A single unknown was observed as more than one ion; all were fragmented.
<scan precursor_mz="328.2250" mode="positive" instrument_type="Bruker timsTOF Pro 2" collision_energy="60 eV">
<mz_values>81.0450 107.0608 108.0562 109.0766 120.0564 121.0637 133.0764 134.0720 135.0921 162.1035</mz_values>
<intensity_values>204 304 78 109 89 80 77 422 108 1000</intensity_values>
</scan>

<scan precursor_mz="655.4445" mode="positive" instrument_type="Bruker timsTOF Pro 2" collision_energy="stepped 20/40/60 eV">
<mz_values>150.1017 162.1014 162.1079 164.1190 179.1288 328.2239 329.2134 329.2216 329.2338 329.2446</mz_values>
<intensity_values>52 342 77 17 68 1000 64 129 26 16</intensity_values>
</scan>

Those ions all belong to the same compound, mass 327.2177 from 328.2250 as [M+H]+; 327.2186 from 655.4445 as [2M+H]+.
{"formula": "C17H25N7", "fragments": "from the [M+H]+ precursor, 162.1035 C9H12N3+, 134.0720 C7H8N3+, 109.0766 C6H9N2+, 107.0608 C6H7N2+, 81.0450 C4H5N2+", "smiles": "CCc1nc2n(n1)CC(NCc1cnc(N3CCCC3)nc1)CC2"}
